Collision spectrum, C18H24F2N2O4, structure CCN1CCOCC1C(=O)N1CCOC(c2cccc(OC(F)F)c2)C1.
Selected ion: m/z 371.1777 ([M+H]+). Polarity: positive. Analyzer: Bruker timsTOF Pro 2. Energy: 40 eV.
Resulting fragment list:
Abundant, > 30 %: m/z 114.092 [C6H12NO+]
Less abundant, 5–30 %: m/z 84.082 [C5H10N+]
Low abundance, ≤ 5 %: m/z 86.097 [C5H12N+]
